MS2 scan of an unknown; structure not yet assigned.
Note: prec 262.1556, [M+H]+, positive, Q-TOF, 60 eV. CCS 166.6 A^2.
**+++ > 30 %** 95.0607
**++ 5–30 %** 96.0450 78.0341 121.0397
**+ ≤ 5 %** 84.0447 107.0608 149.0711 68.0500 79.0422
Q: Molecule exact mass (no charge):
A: 261.1477
Q: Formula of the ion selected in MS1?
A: C14H20N3O2+
Q: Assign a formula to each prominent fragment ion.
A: 96.0450 C5H6NO+; 95.0607 C5H7N2+; 78.0341 C5H4N+
Q: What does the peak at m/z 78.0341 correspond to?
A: C5H4N+
Q: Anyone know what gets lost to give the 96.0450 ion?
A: C9H14N2O
Q: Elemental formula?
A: C14H19N3O2
Q: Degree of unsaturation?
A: 7
Q: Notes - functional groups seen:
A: amide; lactam; pyridine
Q: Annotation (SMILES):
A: CC(C)CN1CC(C(=O)Nc2ccncc2)CC1=O
